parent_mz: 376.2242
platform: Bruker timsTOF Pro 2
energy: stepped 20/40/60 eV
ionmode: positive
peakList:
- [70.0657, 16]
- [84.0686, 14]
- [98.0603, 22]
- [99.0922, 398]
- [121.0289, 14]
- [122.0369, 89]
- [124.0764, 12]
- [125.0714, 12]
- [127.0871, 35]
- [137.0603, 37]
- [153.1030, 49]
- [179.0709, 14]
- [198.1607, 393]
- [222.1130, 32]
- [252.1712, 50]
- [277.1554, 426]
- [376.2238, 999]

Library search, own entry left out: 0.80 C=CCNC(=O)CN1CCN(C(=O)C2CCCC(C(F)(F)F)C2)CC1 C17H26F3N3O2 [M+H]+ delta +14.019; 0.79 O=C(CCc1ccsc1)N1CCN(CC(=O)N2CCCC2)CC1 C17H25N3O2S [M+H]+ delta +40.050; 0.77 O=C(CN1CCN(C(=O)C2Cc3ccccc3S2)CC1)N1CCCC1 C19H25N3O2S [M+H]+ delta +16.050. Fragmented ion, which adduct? [M+H]+. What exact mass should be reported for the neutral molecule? 375.2158. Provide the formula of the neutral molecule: C20H29N3O4. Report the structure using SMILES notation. C1CN(CC(=O)N2CCCC2)CCN1C(=O)CCOc1ccccc1OC.
